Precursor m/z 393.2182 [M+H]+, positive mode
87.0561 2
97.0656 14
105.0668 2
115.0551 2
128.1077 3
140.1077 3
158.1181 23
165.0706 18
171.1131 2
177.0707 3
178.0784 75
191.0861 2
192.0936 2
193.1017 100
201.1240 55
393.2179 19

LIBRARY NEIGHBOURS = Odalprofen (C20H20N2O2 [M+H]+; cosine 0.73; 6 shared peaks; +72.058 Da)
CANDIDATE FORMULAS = C24H28N2O3 (+2.4 ppm), C22H30F2N2S (+2.9 ppm), C29H28O (-7.9 ppm); 63 CHNOPSFCl formulas within 10 ppm
FORMULA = C24H28N2O3
SMILES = O=C(NC1CCc2ccc(-c3ccccc3)cc21)N1CCOC2(CCOCC2)C1
INSTRUMENT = Bruker timsTOF Pro 2
COLLISION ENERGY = stepped 20/40/60 eV
CCS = 200.4
